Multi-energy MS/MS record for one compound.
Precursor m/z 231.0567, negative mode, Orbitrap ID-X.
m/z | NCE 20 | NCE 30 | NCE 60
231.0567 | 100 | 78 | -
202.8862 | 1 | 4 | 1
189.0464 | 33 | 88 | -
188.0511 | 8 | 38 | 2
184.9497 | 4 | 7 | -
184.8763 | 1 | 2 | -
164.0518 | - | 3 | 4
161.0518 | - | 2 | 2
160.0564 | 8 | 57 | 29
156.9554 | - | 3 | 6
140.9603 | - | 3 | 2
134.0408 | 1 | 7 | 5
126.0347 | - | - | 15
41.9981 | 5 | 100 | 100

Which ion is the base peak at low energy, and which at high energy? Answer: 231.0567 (C12H8FN2O2-) and 41.9981 (CNO-), respectively.
1. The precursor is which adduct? [M-H]-
2. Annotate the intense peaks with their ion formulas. 189.0464 C10H6FN2O-; 188.0511 C11H7FNO-; 160.0564 C10H7FN-; 126.0347 C9H4N-; 41.9981 CNO-
3. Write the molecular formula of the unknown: C12H9FN2O2
4. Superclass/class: Indoles and derivatives / Indoles
5. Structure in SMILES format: O=C1CC(c2c[nH]c3ccc(F)cc23)C(=O)N1
